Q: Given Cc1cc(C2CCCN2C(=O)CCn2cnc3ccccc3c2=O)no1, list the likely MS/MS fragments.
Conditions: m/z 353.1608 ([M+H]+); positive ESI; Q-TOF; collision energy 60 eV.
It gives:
Dominant [30-100%] at m/z 147.0558 [C8H7N2O+].
Intermediate [5-30%] at m/z 70.0654 [C4H8N+], 93.0573 [C6H7N+], 104.0497 [C7H6N+], 129.0447 [C8H5N2+].
Minor [0-5%] at m/z 130.0286 [C8H4NO+], 94.0649 [C6H8N+], 136.0761 [C8H10NO+].
Collision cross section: 176.1
